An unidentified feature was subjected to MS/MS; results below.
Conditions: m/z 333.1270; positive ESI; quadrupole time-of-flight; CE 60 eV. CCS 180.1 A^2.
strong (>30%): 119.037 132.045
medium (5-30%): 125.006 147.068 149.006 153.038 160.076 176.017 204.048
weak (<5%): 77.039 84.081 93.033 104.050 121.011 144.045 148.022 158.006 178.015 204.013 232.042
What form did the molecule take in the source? [M+H]+. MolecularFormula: C17H20N2O3S. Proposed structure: CCOc1ccc(-c2nc(C(=O)N3CCCC(O)C3)cs2)cc1.
